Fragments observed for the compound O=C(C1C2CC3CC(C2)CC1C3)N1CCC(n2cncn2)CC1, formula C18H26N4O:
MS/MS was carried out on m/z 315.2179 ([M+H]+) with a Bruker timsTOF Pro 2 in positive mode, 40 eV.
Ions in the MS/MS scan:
(67.0545 2),
(79.0546 2),
(84.0809 10),
(93.0701 5),
(107.0859 4),
(135.1172 100),
(153.1138 9)
CCS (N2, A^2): 178.1
